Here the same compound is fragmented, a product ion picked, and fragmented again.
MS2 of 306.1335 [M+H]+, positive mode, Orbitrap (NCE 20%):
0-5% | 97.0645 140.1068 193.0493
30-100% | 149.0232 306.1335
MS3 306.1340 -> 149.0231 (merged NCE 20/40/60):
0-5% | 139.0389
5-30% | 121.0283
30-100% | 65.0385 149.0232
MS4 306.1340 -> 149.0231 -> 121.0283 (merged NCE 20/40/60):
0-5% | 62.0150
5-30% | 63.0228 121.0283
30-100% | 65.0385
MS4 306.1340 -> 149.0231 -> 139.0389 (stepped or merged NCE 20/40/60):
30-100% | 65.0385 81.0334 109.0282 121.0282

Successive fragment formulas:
C16H20NO5+ -(C8H15NO2)-> C8H5O3+ -(CO)-> C7H5O2+
Formula: C16H19NO5
Smiles: O=C(c1ccc2c(c1)OCO2)N1CCOC2(CCOCC2)C1
